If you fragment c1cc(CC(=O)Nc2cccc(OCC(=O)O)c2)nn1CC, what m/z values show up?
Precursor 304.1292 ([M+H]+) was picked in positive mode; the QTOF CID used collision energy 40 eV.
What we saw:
strong (>30%): 81.045 109.076
medium (5-30%): 137.071
Collision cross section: 174.2
